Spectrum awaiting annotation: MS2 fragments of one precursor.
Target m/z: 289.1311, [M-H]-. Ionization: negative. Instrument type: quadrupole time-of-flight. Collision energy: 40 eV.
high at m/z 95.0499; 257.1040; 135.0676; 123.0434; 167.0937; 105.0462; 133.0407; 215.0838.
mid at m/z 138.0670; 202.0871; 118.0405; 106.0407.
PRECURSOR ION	C14H17N4O3-
FRAGMENTS	257.1040 C13H13N4O2-, 135.0676 C6H7N4-, 95.0499 C6H7O-
NEUTRAL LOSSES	CH4O (methanol) to 257.1040
FORMULA	C14H18N4O3
RDBE	8
SMILES	COC1CN(C(=O)c2oc(C)cc2C)CC1c1c[nH]nn1
